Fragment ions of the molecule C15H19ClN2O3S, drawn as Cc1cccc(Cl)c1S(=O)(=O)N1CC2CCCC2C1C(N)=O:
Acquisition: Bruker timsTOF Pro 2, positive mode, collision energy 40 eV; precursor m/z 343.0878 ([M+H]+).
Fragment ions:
> mz=125.016, h=100, id=C7H6Cl+
> mz=188.978, h=18, id=C7H6ClO2S+
> mz=298.067, h=15, id=C14H17ClNO2S+
> mz=153.022, h=7
> mz=141.011, h=5
> mz=89.039, h=4, id=C7H5+
> mz=110.097, h=4, id=C7H12N+
> mz=189.070, h=2
CCS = 168.1
